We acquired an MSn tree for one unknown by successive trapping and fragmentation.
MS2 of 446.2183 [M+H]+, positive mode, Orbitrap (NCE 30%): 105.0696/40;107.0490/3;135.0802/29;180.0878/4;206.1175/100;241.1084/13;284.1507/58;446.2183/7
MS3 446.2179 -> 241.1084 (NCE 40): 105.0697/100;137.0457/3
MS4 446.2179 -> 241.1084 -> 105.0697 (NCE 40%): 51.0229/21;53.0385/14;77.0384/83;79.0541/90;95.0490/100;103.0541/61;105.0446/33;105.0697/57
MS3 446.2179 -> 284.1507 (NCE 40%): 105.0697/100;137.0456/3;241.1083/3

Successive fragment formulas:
C25H28N5O3+ -(C12H15NO2)-> C13H13N4O+ -(C5H4N4O)-> C8H9+
C25H28N5O3+ -(C10H10O2)-> C15H18N5O+
State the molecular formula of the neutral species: C25H27N5O3. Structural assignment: CCOc1ccc(CC(=O)NCCn2ncc3c(=O)n(Cc4ccccc4C)cnc32)cc1.
